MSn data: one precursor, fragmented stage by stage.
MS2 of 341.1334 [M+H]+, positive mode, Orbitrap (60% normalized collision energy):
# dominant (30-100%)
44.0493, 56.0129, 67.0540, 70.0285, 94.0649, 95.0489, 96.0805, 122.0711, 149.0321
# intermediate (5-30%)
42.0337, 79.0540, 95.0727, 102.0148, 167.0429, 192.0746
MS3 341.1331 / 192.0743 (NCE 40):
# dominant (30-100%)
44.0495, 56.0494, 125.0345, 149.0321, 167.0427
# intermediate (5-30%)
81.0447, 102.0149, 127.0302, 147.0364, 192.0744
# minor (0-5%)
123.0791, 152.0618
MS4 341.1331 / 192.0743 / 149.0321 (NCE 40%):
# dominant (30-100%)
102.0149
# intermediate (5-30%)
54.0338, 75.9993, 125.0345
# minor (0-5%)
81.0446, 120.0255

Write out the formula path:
C14H16F3N6O+, minus C7H7N3O gives C7H9F3N3+, minus C2H5N gives C5H4F3N2+
1. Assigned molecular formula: C14H15F3N6O
2. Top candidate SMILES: O=C(C1CCc2n[nH]nc2C1)N1CCn2c(cnc2C(F)(F)F)C1
